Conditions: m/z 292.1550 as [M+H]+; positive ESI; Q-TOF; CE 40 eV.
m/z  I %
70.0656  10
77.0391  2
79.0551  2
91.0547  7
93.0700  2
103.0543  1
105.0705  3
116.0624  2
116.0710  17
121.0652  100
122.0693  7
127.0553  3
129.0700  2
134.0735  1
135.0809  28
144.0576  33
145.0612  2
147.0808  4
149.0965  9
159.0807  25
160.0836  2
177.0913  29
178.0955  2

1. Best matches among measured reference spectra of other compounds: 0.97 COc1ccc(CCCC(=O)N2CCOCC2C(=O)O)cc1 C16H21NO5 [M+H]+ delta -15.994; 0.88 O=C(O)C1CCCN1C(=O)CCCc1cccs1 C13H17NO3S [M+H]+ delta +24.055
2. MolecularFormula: C16H21NO4
3. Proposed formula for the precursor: C16H22NO4+
4. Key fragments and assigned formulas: 177.0913 C11H13O2+, 159.0807 C11H11O+, 144.0576 C10H8O+, 135.0809 C9H11O+, 121.0652 C8H9O+
5. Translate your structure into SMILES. COc1ccc(CCCC(=O)N2CCCC2C(=O)O)cc1
